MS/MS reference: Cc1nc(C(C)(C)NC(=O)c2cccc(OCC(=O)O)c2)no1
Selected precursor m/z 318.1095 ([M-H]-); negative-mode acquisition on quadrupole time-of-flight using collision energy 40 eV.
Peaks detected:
218.0917(24) "C11H12N3O2-", 176.0721(999) "C10H10NO2-", 161.0476(46), 161.0387(21), 161.0342(35), 160.0398(25) "C9H6NO2-", 135.0451(204) "C8H7O2-", 118.0295(37) "C7H4NO-",
93.0350(73) "C6H5O-", 83.0256(762) "C3H3N2O-"
CCS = 172.5
